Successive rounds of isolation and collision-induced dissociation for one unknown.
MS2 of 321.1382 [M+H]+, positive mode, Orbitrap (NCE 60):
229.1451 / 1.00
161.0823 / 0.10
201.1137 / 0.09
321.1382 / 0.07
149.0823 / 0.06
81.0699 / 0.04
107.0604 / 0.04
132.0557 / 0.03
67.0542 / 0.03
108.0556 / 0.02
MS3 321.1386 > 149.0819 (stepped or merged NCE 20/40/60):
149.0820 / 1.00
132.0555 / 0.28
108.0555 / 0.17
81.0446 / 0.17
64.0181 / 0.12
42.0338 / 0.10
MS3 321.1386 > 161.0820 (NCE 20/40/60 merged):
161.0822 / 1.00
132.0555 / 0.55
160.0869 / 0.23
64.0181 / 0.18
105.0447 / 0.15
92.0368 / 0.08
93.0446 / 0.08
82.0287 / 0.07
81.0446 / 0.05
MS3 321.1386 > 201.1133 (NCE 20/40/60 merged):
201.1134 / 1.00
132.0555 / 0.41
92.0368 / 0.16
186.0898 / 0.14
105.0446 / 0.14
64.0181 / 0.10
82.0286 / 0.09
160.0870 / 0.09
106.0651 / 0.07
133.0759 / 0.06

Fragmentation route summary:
C15H21N4O2S+ -(C8H12O2S)-> C7H9N4+
C15H21N4O2S+ -(C7H12O2S)-> C8H9N4+
C15H21N4O2S+ -(C4H8O2S)-> C11H13N4+
Candidate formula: C15H20N4O2S. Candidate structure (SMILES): Cc1nc(N2CCCC3(CCS(=O)(=O)C3)C2)c2cc[nH]c2n1.
